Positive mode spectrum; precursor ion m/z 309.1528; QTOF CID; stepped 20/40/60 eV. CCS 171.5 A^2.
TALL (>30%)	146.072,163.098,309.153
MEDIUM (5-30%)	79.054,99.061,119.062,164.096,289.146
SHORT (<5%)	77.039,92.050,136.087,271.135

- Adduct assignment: [M+H]+
- Proposed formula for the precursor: C15H19F2N4O+
- Exercise: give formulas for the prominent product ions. 163.098 C8H11N4+, 146.072 C8H8N3+, 99.061 C6H8F+
- Formula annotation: C15H18F2N4O
- How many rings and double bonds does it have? 8
- SMILES: Cc1[nH]c2ncnc(NC(=O)C3CCC(F)(F)CC3)c2c1C
